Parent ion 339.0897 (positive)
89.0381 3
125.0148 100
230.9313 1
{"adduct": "[M+H]+", "neutral_mass": "338.0822", "candidate_formulas": "C10H17ClFN6O2P (+0.3 ppm), C19H15ClN2O2 (+0.6 ppm), C8H18Cl2F2N6O2 (-3.6 ppm), C8H21F2N4O2PS2 (+3.7 ppm); 50 CHNOPSFCl formulas within 5 ppm", "formula": "C19H15ClN2O2", "fragments": "125.0148 C7H6Cl+", "diagnostic_ions": "125.0148 = chlorobenzyl", "smiles": "COC(=O)c1nn(Cc2ccc(Cl)cc2)c2c1Cc1ccccc1-2", "instrument": "Orbitrap ID-X", "collision_energy": "NCE 60"}
